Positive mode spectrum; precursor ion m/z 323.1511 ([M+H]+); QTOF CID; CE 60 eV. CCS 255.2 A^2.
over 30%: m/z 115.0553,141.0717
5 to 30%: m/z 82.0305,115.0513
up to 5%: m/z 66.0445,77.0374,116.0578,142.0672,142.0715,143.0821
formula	C18H18N4O2
groups	urea, benzene ring
name	3-(3-methyl-1,2,4-oxadiazol-5-yl)-N-[(naphthalen-1-yl)methyl]azetidine-1-carboxamide
smiles	c1ccc2ccccc2c1CNC(=O)N1CC(c2nc(C)no2)C1
